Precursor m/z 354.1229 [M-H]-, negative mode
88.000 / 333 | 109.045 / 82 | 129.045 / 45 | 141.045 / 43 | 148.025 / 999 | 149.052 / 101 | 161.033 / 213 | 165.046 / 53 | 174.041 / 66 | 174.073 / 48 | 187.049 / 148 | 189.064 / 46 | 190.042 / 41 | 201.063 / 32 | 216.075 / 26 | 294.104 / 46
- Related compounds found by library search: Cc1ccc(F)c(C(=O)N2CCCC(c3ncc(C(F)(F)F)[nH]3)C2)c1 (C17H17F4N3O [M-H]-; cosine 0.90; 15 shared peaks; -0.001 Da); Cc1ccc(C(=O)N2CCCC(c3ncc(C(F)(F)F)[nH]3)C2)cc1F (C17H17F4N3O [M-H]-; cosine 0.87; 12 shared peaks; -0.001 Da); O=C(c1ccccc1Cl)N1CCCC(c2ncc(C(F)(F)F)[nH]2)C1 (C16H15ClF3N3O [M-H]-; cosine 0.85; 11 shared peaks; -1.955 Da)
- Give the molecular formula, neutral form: C17H17F4N3O
- What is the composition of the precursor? C17H16F4N3O-
- Note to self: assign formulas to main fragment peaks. 187.049 C8H6F3N2-, 161.033 C6H4F3N2-, 149.052 C8H6FN2-, 148.025 C5H3F3N2-, 109.045 C7H6F-
- Annotated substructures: amide, benzene ring, piperidine, imidazole, trifluoromethyl, aryl fluoride
- Elucidated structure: Cc1cc(C(=O)N2CCCC(c3ncc(C(F)(F)F)[nH]3)C2)ccc1F
- Instrument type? Bruker timsTOF Pro 2
- Collision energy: 60 eV
- Collision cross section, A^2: 188.4
